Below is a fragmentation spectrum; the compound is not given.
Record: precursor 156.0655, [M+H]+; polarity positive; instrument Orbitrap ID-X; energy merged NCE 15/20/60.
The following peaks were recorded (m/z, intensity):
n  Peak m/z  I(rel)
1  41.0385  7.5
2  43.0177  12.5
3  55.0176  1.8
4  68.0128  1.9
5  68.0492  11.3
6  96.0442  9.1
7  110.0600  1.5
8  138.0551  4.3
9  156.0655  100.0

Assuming [M+H]+, subtracting the adduct gives 156.0655 - 1.0073 = 155.0582 Da for the neutral.
2 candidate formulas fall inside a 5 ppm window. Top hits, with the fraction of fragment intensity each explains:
C7H9NO3 -0.1 ppm, 100%
C5H11F2NS +1.3 ppm, 15%
Alternative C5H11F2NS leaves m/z 96.0442 unexplained; C7H9NO3 annotates it as C5H6NO+.
In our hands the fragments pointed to C7H9NO3: -0.1 ppm, RDBE 4.
Product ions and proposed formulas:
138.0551 C7H8NO2+, loss of water (H2O)
96.0442 C5H6NO+, loss of C2H4O2
68.0492 C4H6N+, loss of C3H4O3
Assigned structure O=C(O)c1nc(CC)oc1C; molecular formula C7H9NO3.
